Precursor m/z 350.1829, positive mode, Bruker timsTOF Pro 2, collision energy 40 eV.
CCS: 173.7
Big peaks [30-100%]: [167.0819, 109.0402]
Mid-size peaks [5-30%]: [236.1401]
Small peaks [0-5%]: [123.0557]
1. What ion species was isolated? [M+H]+
2. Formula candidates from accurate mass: C9H20F5N9 (-1.6 ppm), C16H23N5O4 (+1.8 ppm), C16H23F4N3O (-6.0 ppm), C21H23N3O2 (-9.7 ppm); 33 CHNOPSFCl formulas within 10 ppm
3. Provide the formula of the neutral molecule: C16H23N5O4
4. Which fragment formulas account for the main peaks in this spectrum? 236.1401 C12H18N3O2+; 167.0819 C8H11N2O2+; 123.0557 C6H7N2O+; 109.0402 C5H5N2O+
5. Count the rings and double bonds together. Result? 8
6. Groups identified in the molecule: amide, methoxy, pyrazole
7. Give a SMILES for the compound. COCCn1cc(C(=O)NC2COCC2Oc2cnn(C)c2)c(C)n1
